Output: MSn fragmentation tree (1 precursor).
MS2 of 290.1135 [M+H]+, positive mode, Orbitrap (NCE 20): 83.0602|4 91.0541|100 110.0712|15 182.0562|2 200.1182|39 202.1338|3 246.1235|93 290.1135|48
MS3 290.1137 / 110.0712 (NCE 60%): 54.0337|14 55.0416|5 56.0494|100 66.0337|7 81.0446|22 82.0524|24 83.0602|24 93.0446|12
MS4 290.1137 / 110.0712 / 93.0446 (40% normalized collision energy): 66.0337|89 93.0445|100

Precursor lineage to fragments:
C14H16N3O4+, minus C9H8O4 gives C5H8N3+, minus H3N gives C5H5N2+
Formula: C14H15N3O4
Name: Z-His-OH
Smiles: O=C(NC(Cc1cnc[nH]1)C(=O)O)OCc1ccccc1
